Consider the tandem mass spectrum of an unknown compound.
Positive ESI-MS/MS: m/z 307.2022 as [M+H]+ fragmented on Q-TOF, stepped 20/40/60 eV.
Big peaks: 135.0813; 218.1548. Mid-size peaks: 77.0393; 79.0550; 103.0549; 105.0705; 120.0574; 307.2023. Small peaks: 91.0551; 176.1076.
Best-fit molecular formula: C17H26N2O3
2D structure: C(CN1CCC(N(C)CC(=O)O)CC1)c1ccc(OC)cc1
Proper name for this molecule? 2-({1-[2-(4-methoxyphenyl)ethyl]piperidin-4-yl}(methyl)amino)acetic acid
